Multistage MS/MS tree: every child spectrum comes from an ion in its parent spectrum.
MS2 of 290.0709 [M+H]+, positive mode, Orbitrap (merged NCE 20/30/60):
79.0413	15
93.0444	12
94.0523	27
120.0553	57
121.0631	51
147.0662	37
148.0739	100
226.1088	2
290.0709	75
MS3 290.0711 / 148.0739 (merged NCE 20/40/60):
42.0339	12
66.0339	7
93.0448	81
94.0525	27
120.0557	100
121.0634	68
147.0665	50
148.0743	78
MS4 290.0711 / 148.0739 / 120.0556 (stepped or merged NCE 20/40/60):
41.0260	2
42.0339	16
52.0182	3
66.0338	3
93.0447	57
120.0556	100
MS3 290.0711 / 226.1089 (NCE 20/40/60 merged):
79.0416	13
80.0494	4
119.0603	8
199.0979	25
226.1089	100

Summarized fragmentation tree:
C12H12N5O2S+, minus C5H4NO2S gives C7H8N4+, minus CH2N gives C6H6N3+
{"formula": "C12H11N5O2S", "smiles": "Cc1cnn2cc(NS(=O)(=O)c3cccnc3)cnc12"}
